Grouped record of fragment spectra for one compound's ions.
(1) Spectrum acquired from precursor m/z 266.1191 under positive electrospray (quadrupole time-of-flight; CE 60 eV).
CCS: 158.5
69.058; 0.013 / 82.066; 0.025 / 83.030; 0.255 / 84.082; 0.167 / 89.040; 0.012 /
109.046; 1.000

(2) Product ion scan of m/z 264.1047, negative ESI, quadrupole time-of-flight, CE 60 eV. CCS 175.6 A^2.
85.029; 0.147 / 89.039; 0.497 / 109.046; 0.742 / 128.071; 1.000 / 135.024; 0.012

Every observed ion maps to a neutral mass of 265.1118 from 266.1191 as [M+H]+, 265.1120 from 264.1047 as [M-H]-.
{"formula": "C14H16FNO3", "fragments": "from the [M+H]+ precursor, 109.046 C7H6F+; 84.082 C5H10N+", "smiles": "C(C(=O)N1CCC(C)(C(=O)O)C1)c1cccc(F)c1"}
